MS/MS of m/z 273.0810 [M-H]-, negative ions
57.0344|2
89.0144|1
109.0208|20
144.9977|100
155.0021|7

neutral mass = 274.0884
candidate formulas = C12H16ClFN2O2 (-0.6 ppm), C13H14N4OS (-2.0 ppm), C7H13F3N4O4 (-2.2 ppm), C10H20F2O2S2 (+3.6 ppm), C14H15N2O2P (+4.2 ppm); 16 CHNOPSFCl formulas within 5 ppm
formula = C12H16ClFN2O2
precursor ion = C12H15ClFN2O2-
smiles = OC1(CCNc2c(F)cncc2Cl)CCOCC1
instrument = Orbitrap ID-X
collision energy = 60% (normalized)
